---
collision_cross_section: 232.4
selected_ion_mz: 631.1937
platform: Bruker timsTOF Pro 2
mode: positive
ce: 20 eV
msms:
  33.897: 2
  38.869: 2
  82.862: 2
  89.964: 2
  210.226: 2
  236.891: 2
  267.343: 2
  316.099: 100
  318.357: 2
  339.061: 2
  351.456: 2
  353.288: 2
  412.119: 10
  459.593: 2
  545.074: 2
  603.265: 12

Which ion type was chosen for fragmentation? [2M+H]+. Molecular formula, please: C17H17NO3S. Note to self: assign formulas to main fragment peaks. 316.099 C17H18NO3S+. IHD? 10. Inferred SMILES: COC(=O)C1CCCN1C(=O)c1cc(-c2ccccc2)cs1.
